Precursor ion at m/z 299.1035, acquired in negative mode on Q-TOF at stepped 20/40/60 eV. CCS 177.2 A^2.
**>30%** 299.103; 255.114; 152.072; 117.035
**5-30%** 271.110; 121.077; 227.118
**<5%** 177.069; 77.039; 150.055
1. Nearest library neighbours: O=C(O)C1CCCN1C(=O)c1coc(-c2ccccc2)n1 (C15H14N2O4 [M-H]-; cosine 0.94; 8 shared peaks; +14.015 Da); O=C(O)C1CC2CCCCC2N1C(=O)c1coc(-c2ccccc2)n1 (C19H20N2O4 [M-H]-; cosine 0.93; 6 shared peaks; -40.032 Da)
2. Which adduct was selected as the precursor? [M-H]-
3. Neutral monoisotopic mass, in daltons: 300.1110
4. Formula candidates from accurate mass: C16H16N2O4 (-0.8 ppm), C17H12N6 (-5.2 ppm), C9H21N2O7P (+7.1 ppm); 44 CHNOPSFCl formulas within 10 ppm
5. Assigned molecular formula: C16H16N2O4
6. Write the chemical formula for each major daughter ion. 271.110 C15H15N2O3-, 255.114 C15H15N2O2-, 121.077 C7H9N2-
7. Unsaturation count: 10
8. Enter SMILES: O=C(O)C1CCCCN1C(=O)c1coc(-c2ccccc2)n1
9. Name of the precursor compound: 1-(2-phenyl-1,3-oxazole-4-carbonyl)piperidine-2-carboxylic acid
